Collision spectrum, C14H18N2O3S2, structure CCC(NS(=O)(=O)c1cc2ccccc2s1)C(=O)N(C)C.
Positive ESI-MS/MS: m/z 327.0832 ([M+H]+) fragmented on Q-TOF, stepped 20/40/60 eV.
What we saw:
strong (>30%): 89.0387 133.0112 193.0647 196.9732 254.0309
medium (5-30%): 108.0116 121.0110 135.0080 149.0062 165.0694 281.0773 327.0829
